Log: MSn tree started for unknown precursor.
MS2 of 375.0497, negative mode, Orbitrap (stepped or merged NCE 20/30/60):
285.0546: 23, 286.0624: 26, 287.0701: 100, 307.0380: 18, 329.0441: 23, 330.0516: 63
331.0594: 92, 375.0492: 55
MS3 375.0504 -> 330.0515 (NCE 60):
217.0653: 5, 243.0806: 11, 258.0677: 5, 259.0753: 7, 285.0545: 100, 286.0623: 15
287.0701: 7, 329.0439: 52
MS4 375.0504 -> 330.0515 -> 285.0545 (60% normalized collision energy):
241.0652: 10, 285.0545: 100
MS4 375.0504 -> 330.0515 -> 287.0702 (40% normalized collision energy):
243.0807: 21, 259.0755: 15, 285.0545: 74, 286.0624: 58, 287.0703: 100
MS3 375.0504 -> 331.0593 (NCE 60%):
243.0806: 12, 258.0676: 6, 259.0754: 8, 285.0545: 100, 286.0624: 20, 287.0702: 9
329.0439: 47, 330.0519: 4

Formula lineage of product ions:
C21H11O7- -(CHO2)-> C20H10O5- -(CHO2)-> C19H9O3-
C21H11O7- -(CO2)-> C20H11O5-
{"adduct": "[M-H]-", "formula": "C21H12O7", "name": "5-Carboxyfluorescein", "smiles": "O=C(O)c1ccc2c(c1)C(=O)OC21c2ccc(O)cc2Oc2cc(O)ccc21"}
